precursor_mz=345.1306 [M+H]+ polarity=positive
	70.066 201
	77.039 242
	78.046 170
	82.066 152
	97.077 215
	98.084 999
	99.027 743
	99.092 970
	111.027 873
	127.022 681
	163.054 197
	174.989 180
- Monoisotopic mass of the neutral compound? 344.1228
- Formula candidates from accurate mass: C13H24ClF2N2O2P (+0.4 ppm), C15H24N2O3S2 (+1.4 ppm), C9H22Cl2N8O2 (-2.8 ppm); 78 CHNOPSFCl formulas within 10 ppm
- Elemental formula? C15H24N2O3S2
- Can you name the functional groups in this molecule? amide, sulfonamide, thiophene
- What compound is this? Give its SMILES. Cc1cc(C)c(S(=O)(=O)N2CCCN(C(=O)C(C)C)CC2)s1
- MS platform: Bruker timsTOF Pro 2
- Collision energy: 60 eV
- Collision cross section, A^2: 175.1
